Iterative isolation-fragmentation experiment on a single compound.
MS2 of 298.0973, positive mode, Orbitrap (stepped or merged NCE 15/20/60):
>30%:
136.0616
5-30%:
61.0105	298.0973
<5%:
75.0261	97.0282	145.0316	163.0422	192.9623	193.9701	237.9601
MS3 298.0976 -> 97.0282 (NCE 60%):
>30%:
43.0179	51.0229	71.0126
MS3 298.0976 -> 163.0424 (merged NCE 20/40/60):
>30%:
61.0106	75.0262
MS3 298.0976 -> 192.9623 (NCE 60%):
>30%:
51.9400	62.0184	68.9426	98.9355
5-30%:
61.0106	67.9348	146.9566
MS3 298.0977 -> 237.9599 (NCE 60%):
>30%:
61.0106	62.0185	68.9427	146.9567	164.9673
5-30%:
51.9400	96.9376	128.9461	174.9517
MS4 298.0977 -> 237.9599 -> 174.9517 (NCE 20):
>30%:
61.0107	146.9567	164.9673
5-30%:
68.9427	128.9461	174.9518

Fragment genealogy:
C11H16N5O3S+ -(C6H11N5OS)-> C5H5O2+
C11H16N5O3S+ -(C5H5N5)-> C6H11O3S+
{"adduct": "[M+H]+", "formula": "C11H15N5O3S", "class": "Nucleosides, nucleotides, and analogues > 5-deoxyribonucleosides > 5-deoxy-5-thionucleosides", "np_class": "Carbohydrates; Nucleosides; Purine nucleos(t)ides", "smiles": "CSCC1OC(n2cnc3c(N)ncnc32)C(O)C1O", "name": "Methylthioadenosine"}
